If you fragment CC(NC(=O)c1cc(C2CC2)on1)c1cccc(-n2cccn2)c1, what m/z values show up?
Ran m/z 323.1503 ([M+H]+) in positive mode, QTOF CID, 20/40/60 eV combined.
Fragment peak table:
Peak m/z | 171.092 | 144.081 | 156.068 | 136.040 | 103.055 | 130.065 | 323.151 | 117.067 | 143.072 | 153.066 | 77.039 | 127.055
Intensity | 100 | 11 | 9 | 7 | 7 | 7 | 6 | 6 | 5 | 4 | 4 | 4
